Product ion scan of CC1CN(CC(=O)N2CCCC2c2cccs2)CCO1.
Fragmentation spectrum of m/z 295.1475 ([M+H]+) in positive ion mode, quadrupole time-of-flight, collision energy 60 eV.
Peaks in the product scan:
strong (>30%): 114.092 84.081
medium (5-30%): 70.065 96.081 99.068 71.072 103.055 97.011 86.096 77.039
weak (<5%): 81.057 72.081 124.087 137.042 86.060 80.049
CCS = 167.0
